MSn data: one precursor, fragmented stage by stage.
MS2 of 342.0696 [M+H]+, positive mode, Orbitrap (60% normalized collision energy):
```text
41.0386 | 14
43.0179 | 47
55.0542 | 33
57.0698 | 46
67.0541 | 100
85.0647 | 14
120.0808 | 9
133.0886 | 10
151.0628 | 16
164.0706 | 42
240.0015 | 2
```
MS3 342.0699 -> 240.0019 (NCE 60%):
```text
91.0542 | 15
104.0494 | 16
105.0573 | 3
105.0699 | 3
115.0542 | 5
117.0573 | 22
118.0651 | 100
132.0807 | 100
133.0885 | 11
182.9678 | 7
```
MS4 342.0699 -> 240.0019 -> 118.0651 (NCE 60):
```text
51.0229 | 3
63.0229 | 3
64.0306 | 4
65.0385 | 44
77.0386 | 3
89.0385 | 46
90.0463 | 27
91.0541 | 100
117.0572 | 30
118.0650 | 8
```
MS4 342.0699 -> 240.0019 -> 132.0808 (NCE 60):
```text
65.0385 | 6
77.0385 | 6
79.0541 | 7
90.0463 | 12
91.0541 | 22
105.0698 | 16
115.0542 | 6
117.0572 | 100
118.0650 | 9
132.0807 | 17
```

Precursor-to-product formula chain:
C15H21BrNO3+ -(C5H10O2)-> C10H11BrNO+ -(CHBrO)-> C9H10N+
From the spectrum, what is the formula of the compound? C15H20BrNO3. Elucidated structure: CCN(c1cc(Br)cc(C(=O)O)c1C)C1CCOCC1.
